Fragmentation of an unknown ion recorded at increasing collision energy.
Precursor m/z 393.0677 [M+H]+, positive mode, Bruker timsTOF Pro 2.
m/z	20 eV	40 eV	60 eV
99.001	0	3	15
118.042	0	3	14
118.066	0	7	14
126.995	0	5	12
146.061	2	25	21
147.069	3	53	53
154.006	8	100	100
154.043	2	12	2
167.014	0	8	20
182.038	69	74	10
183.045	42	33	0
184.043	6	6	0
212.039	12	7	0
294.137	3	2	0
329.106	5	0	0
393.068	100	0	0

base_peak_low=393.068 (C18H18ClN2O4S+); base_peak_high=154.006 (C7H5ClNO+)
FRAGMENTS: 212.039 C9H10NO3S+; 182.038 C9H9ClNO+; 154.043 C8H9ClN+; 154.006 C7H5ClNO+; 146.061 C9H8NO+; 126.995 C6H4ClO+; 118.066 C8H8N+
FORMULA: C18H17ClN2O4S
SMILES: CC1CN(S(=O)(=O)c2ccc3c(c2)C(=O)NCC3)c2cccc(Cl)c2O1
NAME: 7-[(8-chloro-2-methyl-3,4-dihydro-2H-1,4-benzoxazin-4-yl)sulfonyl]-1,2,3,4-tetrahydroisoquinolin-1-one
